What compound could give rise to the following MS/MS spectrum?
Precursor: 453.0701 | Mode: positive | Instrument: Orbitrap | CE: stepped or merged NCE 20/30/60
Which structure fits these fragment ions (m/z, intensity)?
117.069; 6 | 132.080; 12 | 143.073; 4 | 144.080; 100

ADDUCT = [M+H]+
FORMULA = C20H21ClN2O4S2
GROUPS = secondary amine, benzene ring, indole, aryl chloride
SMILES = O=S1(=O)CC(NCCc2c[nH]c3ccccc23)C(S(=O)(=O)c2ccc(Cl)cc2)C1
